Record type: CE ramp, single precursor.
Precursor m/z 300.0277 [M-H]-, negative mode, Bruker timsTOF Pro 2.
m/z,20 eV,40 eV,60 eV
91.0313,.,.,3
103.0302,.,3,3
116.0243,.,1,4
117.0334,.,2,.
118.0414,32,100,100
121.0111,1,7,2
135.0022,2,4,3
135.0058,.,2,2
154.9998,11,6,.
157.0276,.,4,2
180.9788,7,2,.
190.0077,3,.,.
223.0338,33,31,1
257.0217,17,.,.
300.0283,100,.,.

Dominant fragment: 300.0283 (C14H10N3OS2-) at low energy, 118.0414 (C6H4N3-) at high energy.
1. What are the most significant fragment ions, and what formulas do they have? 257.0217 C13H9N2S2-; 223.0338 C13H7N2S-; 154.9998 C7H7S2-; 118.0414 C6H4N3-
2. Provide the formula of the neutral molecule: C14H11N3OS2
3. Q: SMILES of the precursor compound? c1cc(NC(=O)C2SCCc3sccc32)c(C#N)cn1
4. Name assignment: N-(3-cyanopyridin-4-yl)-4H,6H,7H-thieno[3,2-c]thiopyran-4-carboxamide
